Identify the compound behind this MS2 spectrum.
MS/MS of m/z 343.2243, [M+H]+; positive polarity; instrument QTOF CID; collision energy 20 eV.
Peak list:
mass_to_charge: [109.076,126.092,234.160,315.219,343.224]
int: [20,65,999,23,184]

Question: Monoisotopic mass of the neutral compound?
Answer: 342.2168
Question: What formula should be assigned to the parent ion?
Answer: C18H27N6O+
Question: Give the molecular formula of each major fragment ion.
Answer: 234.160 C13H20N3O+, 126.092 C7H12NO+
Question: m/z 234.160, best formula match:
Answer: C13H20N3O+
Question: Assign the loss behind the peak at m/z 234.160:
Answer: C5H7N3
Question: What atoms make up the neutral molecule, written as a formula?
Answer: C18H26N6O
Question: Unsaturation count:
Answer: 9
Question: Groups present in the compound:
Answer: amide, pyrrolidine, pyrazole
Question: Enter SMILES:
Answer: Cc1n[nH]c(C)c1CCC(=O)N1CCCC1Cn1cc(C2CC2)nn1
